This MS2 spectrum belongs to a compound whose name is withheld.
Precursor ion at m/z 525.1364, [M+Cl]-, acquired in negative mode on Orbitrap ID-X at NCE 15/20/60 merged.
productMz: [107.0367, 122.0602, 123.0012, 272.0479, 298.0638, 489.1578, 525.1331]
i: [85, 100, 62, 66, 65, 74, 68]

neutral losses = ClH (hydrogen chloride) to 489.1578
formula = C26H26N4O4S
rdbe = 16
groups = amide; methoxy; benzene ring; piperidine; thiophene; pyrimidine
smiles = O(C)c1cccc(-n2c(N3CCCC(C(=O)Nc4cccc(OC)c4)C3)nc3ccsc3c2=O)c1
name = N-(3-METHOXYPHENYL)-1-[3-(3-METHOXYPHENYL)-4-OXO-3H,4H-THIENO[3,2-D]PYRIMIDIN-2-YL]PIPERIDINE-3-CARBOXAMIDE
